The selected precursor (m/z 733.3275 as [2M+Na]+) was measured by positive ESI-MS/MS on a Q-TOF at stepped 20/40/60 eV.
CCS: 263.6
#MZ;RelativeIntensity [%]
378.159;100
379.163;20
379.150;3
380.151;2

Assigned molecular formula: C20H22FN3O2
